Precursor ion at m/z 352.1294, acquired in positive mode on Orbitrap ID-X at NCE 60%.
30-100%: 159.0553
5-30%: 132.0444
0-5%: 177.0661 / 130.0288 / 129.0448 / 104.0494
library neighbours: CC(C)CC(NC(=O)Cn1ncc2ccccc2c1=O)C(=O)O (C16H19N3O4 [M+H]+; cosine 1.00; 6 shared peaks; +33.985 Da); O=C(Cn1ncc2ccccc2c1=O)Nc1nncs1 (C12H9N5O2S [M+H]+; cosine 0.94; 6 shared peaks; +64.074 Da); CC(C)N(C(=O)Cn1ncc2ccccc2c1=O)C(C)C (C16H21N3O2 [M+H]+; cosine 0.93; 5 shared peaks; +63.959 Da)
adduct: [M+H]+
candidate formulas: C19H17N3O4 (+0.6 ppm), C12H14F5N7 (-2.7 ppm), C14H18ClN7O2 (+3.1 ppm), C9H23F2N5O3S2 (+3.1 ppm), C9H24ClFN5O4P (-4.9 ppm); 37 CHNOPSFCl formulas within 5 ppm
formula: C19H17N3O4
fragments: 159.0553 C9H7N2O+
smiles: O=C(Cn1ncc2ccccc2c1=O)NC(Cc1ccccc1)C(=O)O
